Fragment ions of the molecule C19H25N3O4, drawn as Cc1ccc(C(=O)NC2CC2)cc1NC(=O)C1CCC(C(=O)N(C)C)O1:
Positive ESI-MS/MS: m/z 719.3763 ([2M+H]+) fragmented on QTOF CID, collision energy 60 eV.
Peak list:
[72.045,2](C3H6NO+) [114.091,29](C6H12NO+) [142.087,100](C7H12NO2+) [204.102,3](C12H14NO2+) [230.082,10](C13H12NO3+) [232.097,3](C13H14NO3+) [258.076,6](C14H12NO4+) [303.134,48](C16H19N2O4+) [304.143,5]
Ion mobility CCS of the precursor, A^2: 273.3
